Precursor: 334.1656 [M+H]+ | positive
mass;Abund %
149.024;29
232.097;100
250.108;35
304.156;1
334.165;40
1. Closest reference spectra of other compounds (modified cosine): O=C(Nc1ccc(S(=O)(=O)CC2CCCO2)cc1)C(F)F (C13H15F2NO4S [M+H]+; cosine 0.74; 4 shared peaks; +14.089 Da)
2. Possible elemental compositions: C18H23NO5 (+2.1 ppm), C11H26ClF2N5S (+5.3 ppm), C17H24N3O2P (-6.9 ppm); 35 CHNOPSFCl formulas within 10 ppm
3. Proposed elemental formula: C18H23NO5
4. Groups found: carboxylic acid; amide; benzene ring; piperidine
5. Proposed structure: O=C(O)c1ccc(C(=O)N2CCC(OC3CCOCC3)CC2)cc1
6. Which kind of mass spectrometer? Bruker timsTOF Pro 2
7. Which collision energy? 20 eV
8. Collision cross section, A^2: 187.9
